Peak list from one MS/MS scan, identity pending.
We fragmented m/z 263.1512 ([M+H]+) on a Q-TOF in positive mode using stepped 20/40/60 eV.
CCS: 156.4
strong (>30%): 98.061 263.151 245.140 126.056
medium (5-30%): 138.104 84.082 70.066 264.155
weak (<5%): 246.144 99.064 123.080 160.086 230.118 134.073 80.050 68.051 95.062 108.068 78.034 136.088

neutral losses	H2O (water) to 245.140
formula	C13H18N4O2
smiles	CN(C)c1ncccc1NC(=O)CN1CCCC1=O
